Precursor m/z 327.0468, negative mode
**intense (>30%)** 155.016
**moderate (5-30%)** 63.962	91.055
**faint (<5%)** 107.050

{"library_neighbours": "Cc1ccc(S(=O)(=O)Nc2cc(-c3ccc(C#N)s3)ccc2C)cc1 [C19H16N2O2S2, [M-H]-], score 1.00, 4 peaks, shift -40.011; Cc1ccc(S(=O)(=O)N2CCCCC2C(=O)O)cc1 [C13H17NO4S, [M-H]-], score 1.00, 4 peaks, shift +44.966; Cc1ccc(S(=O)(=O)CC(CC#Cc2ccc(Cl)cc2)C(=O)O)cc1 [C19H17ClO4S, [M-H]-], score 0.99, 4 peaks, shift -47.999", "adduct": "[M-H]-", "neutral_mass": "328.0551", "formula": "C13H16N2O4S2", "precursor_ion": "C13H15N2O4S2-", "fragments": "91.055 C7H7-; 63.962 O2S-", "smiles": "COC(=O)C1CC(=NNS(=O)(=O)c2ccc(C)cc2)CS1", "instrument": "Orbitrap ID-X", "collision_energy": "NCE 15/20/60 merged"}
